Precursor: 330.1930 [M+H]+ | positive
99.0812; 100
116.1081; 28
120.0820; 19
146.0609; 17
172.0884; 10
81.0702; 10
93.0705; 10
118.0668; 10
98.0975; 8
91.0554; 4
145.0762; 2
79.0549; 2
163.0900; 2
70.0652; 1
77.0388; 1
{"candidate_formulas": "C17H23N5O2 (+1.7 ppm), C14H27ClF3N3 (+3.5 ppm), C12H29FN3O4P (-6.8 ppm), C14H27N5O2S (-8.6 ppm); 26 CHNOPSFCl formulas within 10 ppm", "formula": "C17H23N5O2", "fragments": "120.0820 C8H10N+, 116.1081 C6H14NO+, 99.0812 C6H11O+", "diagnostic_ions": "91.0554 = benzyl/tropylium", "smiles": "CC(NC(=O)NCc1ccc(Cn2cncn2)cc1)C1CCCO1", "name": "3-[1-(oxolan-2-yl)ethyl]-1-({4-[(1H-1,2,4-triazol-1-yl)methyl]phenyl}methyl)urea", "instrument": "Bruker timsTOF Pro 2", "collision_energy": "40 eV", "ccs": "172.9"}
